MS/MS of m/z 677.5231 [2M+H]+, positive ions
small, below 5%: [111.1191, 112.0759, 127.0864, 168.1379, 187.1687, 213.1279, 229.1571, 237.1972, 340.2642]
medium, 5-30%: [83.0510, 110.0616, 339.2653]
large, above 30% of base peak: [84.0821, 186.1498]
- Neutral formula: C19H34N2O3
- Substructure-indicative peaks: 84.0821 = tetrahydropyridinium (piperidine type)
- Best-matching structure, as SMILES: CCC1CCCCC1NC(=O)N1CCC(OCC2CCOC2)CC1
- Instrument: Bruker timsTOF Pro 2
- Energy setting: 60 eV
- Collision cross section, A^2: 272.4
